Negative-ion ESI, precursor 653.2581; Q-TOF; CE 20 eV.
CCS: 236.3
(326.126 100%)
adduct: [2M-H]-
neutral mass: 327.1331
formula: C16H17N5O3
